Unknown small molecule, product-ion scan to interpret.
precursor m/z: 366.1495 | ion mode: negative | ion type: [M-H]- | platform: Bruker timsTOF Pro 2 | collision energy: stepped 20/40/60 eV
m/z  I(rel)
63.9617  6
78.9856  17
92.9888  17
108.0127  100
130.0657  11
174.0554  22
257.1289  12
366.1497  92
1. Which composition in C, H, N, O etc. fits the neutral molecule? C17H25N3O4S
2. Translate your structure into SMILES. Cc1ccc(C(=O)NCC(=O)N2CCC(N(C)S(C)(=O)=O)CC2)cc1
